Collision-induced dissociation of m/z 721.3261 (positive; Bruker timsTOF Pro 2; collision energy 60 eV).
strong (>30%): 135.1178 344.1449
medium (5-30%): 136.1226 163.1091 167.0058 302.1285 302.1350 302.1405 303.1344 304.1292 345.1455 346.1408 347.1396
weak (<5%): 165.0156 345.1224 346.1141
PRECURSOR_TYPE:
[2M+H]+
State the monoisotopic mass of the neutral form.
360.1605
Empirical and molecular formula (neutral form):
C20H25ClN2O2
What's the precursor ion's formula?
C40H51Cl2N4O4+
Major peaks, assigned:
135.1178 C10H15+
Present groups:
amide, benzene ring, aryl chloride
What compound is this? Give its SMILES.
O=C(NC(CC(N)=O)c1cccc(Cl)c1)C12CC3CC(CC(C3)C1)C2
